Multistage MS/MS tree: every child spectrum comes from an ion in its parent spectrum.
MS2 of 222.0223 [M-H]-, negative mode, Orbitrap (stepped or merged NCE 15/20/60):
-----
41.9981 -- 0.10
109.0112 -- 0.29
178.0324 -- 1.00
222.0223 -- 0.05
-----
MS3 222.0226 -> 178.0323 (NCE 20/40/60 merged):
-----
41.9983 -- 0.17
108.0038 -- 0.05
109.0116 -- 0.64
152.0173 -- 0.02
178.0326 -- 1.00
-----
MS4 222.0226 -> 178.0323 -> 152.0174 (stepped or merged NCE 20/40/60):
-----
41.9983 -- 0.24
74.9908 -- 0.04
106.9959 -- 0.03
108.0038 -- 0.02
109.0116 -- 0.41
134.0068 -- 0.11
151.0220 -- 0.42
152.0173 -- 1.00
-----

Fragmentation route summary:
C10H8NO3S- -(CO2)-> C9H8NOS- -(C2H2)-> C7H6NOS-
Q: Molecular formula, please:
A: C10H9NO3S
Q: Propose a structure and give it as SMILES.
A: CC(C(=O)O)n1sc2ccccc2c1=O
